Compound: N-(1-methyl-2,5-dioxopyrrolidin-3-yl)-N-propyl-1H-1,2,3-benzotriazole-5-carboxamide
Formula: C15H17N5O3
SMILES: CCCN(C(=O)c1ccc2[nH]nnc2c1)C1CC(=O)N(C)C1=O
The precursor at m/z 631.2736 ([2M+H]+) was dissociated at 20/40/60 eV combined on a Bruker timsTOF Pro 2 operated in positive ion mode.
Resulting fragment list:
masses: [118.0288, 146.0357, 316.1411]
heights: [11, 97, 100]
ion: [null, "C7H4N3O+", "C15H18N5O3+"]
CCS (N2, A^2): 244.6
